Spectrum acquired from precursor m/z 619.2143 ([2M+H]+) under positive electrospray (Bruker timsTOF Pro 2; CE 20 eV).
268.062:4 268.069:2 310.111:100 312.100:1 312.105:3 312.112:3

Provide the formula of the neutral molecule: C15H19NO4S. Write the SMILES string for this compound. S(=O)(c1ccc(C(=O)N2CCCC2C(=O)O)cc1)C(C)C.
